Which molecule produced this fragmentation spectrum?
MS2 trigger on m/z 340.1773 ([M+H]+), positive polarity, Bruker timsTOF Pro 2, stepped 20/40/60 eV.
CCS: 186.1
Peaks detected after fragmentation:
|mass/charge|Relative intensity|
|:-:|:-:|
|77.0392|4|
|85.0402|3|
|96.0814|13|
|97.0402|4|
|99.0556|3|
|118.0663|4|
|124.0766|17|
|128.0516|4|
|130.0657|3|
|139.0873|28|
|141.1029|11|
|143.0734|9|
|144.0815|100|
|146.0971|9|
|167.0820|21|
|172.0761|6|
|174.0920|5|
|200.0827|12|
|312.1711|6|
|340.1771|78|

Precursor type [M+H]+; M(neutral) = 340.1773 - 1.0073 = 339.1700 Da.
My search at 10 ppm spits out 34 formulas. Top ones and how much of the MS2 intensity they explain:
C9H23FN9O2P +1.1 ppm, 99%
C18H21N5O2 +1.5 ppm, 98%
C15H22FN5O3 -1.9 ppm, 93%
C16H26N3O3P -3.4 ppm, 92%
Parsimony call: C18H21N5O2 (+1.5 ppm, RDBE 11) beats C9H23FN9O2P, which covers the fragments equally but needs more heteroatom kinds.
So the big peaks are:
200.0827 C11H10N3O+, loss of C7H12N2O
167.0820 C8H11N2O2+, loss of C10H11N3
139.0873 C7H11N2O+, loss of C11H11N3O
124.0766 C7H10NO+, loss of C11H12N4O
96.0814 C6H10N+, loss of C12H12N4O2
Output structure C12CNC(=O)C1CCCN2C(=O)Cc1nnn(-c2ccccc2)c1C, formula C18H21N5O2.
